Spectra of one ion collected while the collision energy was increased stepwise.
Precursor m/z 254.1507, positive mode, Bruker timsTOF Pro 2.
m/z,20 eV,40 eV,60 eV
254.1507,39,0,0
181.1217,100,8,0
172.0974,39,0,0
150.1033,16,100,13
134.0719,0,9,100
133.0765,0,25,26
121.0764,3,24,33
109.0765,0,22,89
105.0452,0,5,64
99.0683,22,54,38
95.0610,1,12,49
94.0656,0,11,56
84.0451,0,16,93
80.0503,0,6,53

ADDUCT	[M+H]+
FRAGMENTS	172.0974 C8H14NO3+; 150.1033 C8H12N3+; 134.0719 C7H8N3+; 133.0765 C8H9N2+; 121.0764 C7H9N2+; 109.0765 C6H9N2+; 105.0452 C6H5N2+; 99.0683 C5H9NO+
FORMULA	C12H19N3O3
SMILES	CC(C(=O)O)N1CCOC(C)(c2cnn(C)c2)C1
